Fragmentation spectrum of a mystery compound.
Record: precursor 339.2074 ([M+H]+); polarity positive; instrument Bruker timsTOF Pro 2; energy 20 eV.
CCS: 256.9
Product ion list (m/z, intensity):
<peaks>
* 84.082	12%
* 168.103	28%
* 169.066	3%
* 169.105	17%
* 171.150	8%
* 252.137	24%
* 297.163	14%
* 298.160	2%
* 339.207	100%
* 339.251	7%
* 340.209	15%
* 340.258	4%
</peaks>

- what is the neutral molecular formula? C21H26N2O2
- Structure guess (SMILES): CC1CN(C(=O)Cc2cccc3ccccc23)CC1N1CCOCC1
